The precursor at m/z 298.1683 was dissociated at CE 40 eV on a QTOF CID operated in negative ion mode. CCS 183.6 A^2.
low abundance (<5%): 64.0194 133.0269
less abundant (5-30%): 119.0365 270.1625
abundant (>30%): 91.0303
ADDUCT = [M-H]-
CANDIDATE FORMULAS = C16H21N5O (+3.2 ppm), C16H29NS2 (+4.8 ppm), C12H27ClFN3O2 (-6.7 ppm), C13H27F2NO2S (+8.4 ppm); 15 CHNOPSFCl formulas within 10 ppm
FORMULA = C16H21N5O
FRAGMENTS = 119.0365 C5H3N4-
GROUPS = amide; pyridine
SMILES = O=C(NC1CCCCC12CCCC2)c1ccc2nnnn2c1
